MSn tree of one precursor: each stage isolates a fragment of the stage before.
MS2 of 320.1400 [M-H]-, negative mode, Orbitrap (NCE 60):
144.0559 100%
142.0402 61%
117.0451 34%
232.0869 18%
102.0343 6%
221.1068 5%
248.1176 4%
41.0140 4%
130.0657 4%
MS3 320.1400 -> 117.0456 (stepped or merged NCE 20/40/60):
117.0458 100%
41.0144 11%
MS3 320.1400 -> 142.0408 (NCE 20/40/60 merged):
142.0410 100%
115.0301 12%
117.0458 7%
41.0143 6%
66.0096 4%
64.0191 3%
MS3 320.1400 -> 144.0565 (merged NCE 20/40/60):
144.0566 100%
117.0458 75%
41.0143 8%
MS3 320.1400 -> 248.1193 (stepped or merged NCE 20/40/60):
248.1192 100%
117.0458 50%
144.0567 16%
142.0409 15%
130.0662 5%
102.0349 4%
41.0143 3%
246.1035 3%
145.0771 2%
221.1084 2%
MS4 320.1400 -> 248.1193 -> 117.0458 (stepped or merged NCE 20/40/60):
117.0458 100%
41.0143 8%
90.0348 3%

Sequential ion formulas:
C19H18N3O2- -(C11H14O2)-> C8H4N3-
C19H18N3O2- -(C11H12O2)-> C8H6N3-
C19H18N3O2- -(C3H4O2)-> C16H14N3-
Q: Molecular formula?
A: C19H19N3O2
Q: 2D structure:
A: CCOC(=O)c1nc(NC(C)c2ccccc2)c2ccccc2n1
Q: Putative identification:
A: ethyl 4-[(1-phenylethyl)amino]quinazoline-2-carboxylate
